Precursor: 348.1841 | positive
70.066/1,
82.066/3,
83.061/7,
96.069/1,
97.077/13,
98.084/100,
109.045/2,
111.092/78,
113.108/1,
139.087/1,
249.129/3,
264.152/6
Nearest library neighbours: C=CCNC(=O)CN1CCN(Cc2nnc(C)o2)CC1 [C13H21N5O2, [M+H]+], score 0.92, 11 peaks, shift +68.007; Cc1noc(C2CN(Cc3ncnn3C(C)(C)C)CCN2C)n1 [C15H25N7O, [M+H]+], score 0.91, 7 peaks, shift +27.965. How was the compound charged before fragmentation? [M+H]+. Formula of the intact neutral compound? C17H22FN5O2. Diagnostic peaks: 109.045 = fluorobenzyl. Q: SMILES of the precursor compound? Cc1noc(C2CN(CC(=O)NCc3ccccc3F)CCN2C)n1. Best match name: N-[(2-fluorophenyl)methyl]-2-[4-methyl-3-(3-methyl-1,2,4-oxadiazol-5-yl)piperazin-1-yl]acetamide. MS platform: Bruker timsTOF Pro 2. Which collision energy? 40 eV. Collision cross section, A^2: 183.3.
